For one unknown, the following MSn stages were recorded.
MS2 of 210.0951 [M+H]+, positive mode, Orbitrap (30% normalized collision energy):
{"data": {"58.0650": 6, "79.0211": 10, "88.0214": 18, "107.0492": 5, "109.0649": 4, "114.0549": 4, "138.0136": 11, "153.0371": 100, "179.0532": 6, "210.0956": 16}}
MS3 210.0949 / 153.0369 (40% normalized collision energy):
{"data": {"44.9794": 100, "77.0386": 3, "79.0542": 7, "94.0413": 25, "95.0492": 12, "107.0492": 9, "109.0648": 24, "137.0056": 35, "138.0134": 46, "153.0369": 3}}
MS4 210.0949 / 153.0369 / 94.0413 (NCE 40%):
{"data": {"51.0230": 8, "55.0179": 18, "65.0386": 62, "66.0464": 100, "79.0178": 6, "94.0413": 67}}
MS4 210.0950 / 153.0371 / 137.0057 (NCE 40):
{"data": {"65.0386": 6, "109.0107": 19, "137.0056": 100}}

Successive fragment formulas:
C11H16NOS+, minus C3H7N gives C8H9OS+, minus C2H3S gives C6H6O+
C11H16NOS+, minus C3H7N gives C8H9OS+, minus CH4 gives C7H5OS+
1. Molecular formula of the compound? C11H15NOS
2. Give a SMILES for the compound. O(C)c1ccc2c(c1)CN(C)CCS2
